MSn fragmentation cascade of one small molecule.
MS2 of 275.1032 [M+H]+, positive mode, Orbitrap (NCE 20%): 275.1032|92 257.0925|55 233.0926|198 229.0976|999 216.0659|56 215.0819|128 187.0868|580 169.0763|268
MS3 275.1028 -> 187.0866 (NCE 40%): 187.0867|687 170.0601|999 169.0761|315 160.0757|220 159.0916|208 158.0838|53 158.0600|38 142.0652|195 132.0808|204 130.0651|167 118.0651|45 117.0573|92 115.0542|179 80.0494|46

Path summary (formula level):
C14H15N2O4+ -(C3H4O3)-> C11H11N2O+
Give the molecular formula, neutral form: C14H14N2O4
Resolved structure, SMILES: CC(=O)NC(Cc1c[nH]c2ccccc(=O)c12)C(=O)O
